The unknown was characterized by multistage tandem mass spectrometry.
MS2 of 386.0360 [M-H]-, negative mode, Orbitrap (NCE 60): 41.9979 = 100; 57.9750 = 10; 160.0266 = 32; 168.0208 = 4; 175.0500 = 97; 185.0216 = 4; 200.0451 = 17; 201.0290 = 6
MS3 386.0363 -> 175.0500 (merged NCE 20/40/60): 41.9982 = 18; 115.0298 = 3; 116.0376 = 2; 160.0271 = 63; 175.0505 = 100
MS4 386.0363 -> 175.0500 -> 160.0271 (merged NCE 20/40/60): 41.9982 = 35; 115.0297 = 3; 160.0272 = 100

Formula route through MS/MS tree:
C18H13ClN3O3S- -(C9H6ClNOS)-> C9H7N2O2- -(CH3)-> C8H4N2O2-
Formula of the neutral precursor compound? C18H14ClN3O3S
Structure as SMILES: Cc1ccc(C(=O)NC(=S)Nc2ccc3c(c2)C(=O)N(C)C3=O)cc1Cl
